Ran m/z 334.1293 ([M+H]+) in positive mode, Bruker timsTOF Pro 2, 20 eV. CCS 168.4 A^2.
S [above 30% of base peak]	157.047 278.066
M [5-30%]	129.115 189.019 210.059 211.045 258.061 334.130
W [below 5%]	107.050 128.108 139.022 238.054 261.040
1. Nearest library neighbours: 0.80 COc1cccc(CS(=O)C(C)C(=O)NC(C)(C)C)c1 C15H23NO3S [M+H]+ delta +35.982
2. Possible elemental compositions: C15H21F2NO3S (+3.0 ppm), C15H24FNO2S2 (-3.7 ppm), C12H20ClN5O4 (+4.9 ppm), C12H17F2N5O4 (-8.5 ppm); 56 CHNOPSFCl formulas within 10 ppm
3. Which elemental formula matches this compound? C15H21F2NO3S
4. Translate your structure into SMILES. CC(C(=O)NC(C)(C)C)S(=O)Cc1cccc(OC(F)F)c1
